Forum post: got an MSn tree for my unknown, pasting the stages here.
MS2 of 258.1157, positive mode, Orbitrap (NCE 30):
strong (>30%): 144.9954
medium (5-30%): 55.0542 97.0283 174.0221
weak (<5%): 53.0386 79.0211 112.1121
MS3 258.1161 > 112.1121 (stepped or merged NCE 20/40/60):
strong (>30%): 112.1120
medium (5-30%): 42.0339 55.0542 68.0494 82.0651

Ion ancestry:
C12H20NO3S+ -(C5H6O3S)-> C7H14N+
So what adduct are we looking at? [M+H]+. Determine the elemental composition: C12H19NO3S. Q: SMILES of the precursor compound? CCC1(CC)CN(S(=O)(=O)c2ccc(C)o2)C1.
